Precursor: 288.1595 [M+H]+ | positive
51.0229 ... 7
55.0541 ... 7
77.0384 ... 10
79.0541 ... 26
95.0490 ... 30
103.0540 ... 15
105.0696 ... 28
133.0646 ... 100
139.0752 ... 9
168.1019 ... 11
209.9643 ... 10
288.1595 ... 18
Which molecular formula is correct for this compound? C17H21NO3. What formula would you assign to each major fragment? 168.1019 C9H14NO2+, 139.0752 C8H11O2+, 133.0646 C9H9O+, 105.0696 C8H9+, 103.0540 C8H7+, 95.0490 C6H7O+, 79.0541 C6H7+, 77.0384 C6H5+. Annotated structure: C1COc2c1cccc2CNC(=O)C12CCCC1OCC2. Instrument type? Orbitrap ID-X, MSn scans merged into one pseudo-MS2. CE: NCE 15/20/30/40/60 merged.
